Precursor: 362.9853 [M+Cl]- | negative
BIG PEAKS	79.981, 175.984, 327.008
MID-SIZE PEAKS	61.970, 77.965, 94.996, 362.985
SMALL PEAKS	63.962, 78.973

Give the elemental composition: C10H11F3N2O3S2. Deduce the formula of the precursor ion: C10H11ClF3N2O3S2-. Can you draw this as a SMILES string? NS(=O)(=O)c1ccc(CC(=O)NC2(C(F)(F)F)CC2)s1. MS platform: Orbitrap ID-X. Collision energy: NCE 15/20/60 merged.
